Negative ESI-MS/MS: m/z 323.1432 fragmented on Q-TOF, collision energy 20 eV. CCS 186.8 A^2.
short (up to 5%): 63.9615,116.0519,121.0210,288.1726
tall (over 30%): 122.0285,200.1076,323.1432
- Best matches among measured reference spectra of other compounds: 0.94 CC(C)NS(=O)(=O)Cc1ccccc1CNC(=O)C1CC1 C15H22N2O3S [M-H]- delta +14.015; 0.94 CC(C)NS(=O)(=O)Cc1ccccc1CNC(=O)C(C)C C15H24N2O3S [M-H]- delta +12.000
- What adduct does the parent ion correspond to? [M-H]-
- MONOISOTOPIC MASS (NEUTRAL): 324.1508
- Molecular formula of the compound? C16H24N2O3S
- Main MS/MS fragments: 200.1076 C13H14NO-; 122.0285 C3H8NO2S-
- What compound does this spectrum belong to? N-[(2-{[(propan-2-yl)sulfamoyl]methyl}phenyl)methyl]cyclobutanecarboxamide
- Structure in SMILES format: CC(C)NS(=O)(=O)Cc1ccccc1CNC(=O)C1CCC1
